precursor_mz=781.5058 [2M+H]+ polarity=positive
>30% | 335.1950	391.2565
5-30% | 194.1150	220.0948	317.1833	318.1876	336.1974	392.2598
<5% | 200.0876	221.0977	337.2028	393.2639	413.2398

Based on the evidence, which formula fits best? C20H33F3N2O2. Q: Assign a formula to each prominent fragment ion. 391.2565 C20H34F3N2O2+, 317.1833 C16H24F3N2O+, 220.0948 C10H13F3NO+, 194.1150 C9H15F3N+. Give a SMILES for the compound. CC(C)(C)OC1CC(CCNC(=O)N2CCC(C(F)(F)F)C3(CCC3)C2)C1. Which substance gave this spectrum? N-{2-[3-(tert-butoxy)cyclobutyl]ethyl}-9-(trifluoromethyl)-6-azaspiro[3.5]nonane-6-carboxamide. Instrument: Bruker timsTOF Pro 2. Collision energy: stepped 20/40/60 eV. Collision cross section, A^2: 285.2.
